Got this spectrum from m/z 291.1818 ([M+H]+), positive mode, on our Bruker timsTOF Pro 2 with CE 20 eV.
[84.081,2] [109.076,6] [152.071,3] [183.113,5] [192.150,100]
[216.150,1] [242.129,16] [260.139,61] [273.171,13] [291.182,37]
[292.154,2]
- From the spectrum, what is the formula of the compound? C15H22N4O2
- NEUTRAL_LOSSES: CH5N (methylamine) to 260.139
- Structure, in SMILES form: CNC(=O)CC(=O)N1CCCC1CNc1cccc(C)n1
- Compound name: N-methyl-3-(2-{[(6-methylpyridin-2-yl)amino]methyl}pyrrolidin-1-yl)-3-oxopropanamide
